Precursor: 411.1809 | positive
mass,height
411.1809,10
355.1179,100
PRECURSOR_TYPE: [M+H-H2O]+. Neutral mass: 428.1835. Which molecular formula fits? C24H28O7. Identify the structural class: Organoheterocyclic compounds > Benzopyrans > 1-benzopyrans. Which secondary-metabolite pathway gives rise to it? Shikimates and Phenylpropanoids / Xanthones. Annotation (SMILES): c1(CCC(C)(C)O)c(OC)c(O)cc2oc3cc(O)c(CC=C(C)C)c(O)c3c(=O)c12. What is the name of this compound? Garcinone d. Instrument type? Orbitrap ID-X. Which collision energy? 20% (normalized).
